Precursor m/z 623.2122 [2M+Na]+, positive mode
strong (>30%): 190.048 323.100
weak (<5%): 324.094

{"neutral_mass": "300.1110", "formula": "C16H16N2O4", "name": "2-[N-phenyl-1-(4,5,6,7-tetrahydro-1,2-benzoxazol-3-yl)formamido]acetic acid", "smiles": "O=C(O)CN(C(=O)c1noc2c1CCCC2)c1ccccc1", "instrument": "Bruker timsTOF Pro 2", "collision_energy": "40 eV", "ccs": "244.0"}
